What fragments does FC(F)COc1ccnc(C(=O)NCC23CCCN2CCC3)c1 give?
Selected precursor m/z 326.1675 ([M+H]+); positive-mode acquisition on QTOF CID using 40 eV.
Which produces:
96.081  9 = C6H10N+
110.097  20 = C7H12N+
124.113  100 = C8H14N+
160.057  2 = C7H8F2NO+
167.118  3 = C9H15N2O+
326.168  11 = C16H22F2N3O2+
